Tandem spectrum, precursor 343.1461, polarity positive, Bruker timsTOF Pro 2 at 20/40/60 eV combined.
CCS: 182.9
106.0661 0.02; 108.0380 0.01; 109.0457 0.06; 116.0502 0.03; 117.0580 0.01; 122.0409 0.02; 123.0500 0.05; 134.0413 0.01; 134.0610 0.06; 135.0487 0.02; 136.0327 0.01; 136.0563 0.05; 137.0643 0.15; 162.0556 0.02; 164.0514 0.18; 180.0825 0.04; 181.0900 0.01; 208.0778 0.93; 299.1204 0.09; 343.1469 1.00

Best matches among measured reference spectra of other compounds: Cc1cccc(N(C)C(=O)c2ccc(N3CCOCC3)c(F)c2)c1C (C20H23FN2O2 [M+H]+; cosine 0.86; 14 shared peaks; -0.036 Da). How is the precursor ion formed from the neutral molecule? [M+H]+. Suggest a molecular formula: C19H19FN2O3. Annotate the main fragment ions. 208.0778 C11H11FNO2+, 164.0514 C9H7FNO+, 137.0643 C8H8FN+. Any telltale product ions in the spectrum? 109.0457 = fluorobenzyl. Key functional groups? amide, aniline nitrogen, benzene ring, morpholine, aryl fluoride. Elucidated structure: O=C(c1ccc(N2CCOCC2)c(F)c1)N1CCOc2ccccc21. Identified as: 4-[3-fluoro-4-(morpholin-4-yl)benzoyl]-3,4-dihydro-2H-1,4-benzoxazine.
